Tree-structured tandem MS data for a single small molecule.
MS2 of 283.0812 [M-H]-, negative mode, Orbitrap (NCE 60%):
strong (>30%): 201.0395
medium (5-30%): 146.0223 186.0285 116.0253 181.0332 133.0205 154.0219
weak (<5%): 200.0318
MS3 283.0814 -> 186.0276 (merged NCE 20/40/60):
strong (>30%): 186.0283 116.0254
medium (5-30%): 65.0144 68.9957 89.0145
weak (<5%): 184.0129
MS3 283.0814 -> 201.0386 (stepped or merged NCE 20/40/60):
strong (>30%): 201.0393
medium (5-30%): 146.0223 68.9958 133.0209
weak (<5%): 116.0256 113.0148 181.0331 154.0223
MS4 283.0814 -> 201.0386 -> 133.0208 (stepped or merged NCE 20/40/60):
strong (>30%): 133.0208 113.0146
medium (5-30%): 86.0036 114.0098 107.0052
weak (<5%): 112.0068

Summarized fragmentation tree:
C12H10F3N4O- -(C5H7NO)-> C7H3F3N3-
C12H10F3N4O- -(C5H6O)-> C7H4F3N4-
1. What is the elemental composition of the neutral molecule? C12H11F3N4O
2. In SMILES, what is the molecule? CC1CC1C(=O)Nc1n[nH]c2nc(C(F)(F)F)ccc12
